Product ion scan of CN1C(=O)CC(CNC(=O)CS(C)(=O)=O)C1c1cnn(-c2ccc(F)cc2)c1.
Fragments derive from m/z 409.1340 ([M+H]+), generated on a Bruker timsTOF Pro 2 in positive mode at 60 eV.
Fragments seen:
strong (>30%): 186.071 213.083 [C13H10FN2+]
medium (5-30%): 110.061 175.069 185.064 198.072 [C13H9FN+] 199.069 200.075 201.083 [C12H10FN2+] 212.075 215.099 [C13H12FN2+] 241.078 [C14H10FN2O+]
Collision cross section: 195.9
